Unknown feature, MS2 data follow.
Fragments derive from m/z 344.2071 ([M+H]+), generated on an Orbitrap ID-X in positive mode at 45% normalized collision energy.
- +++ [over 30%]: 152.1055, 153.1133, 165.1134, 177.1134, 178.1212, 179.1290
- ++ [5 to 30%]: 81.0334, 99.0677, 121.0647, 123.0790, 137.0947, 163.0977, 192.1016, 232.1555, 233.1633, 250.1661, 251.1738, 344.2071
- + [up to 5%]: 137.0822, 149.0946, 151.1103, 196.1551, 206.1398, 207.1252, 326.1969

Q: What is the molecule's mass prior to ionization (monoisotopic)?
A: 343.2008
Q: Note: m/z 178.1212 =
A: C9H14N4+
Q: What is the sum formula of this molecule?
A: C18H25N5O2
Q: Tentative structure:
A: Cc1nc(NCCNC(=O)C(C)Oc2ccccc2)cc(N(C)C)n1
